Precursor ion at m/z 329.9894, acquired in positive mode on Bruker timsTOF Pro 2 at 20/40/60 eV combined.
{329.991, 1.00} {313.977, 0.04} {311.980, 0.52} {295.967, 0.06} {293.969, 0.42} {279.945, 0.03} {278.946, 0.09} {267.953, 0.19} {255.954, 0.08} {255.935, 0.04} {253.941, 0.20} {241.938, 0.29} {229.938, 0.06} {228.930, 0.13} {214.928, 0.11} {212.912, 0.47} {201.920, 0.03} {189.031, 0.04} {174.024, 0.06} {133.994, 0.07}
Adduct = [M+H]+
Formula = C11H12BrN3O2S
Name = (3S,5S)-1-{7-bromothieno[3,2-d]pyrimidin-2-yl}-5-(hydroxymethyl)pyrrolidin-3-ol
Smiles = OCC1CC(O)CN1c1ncc2scc(Br)c2n1
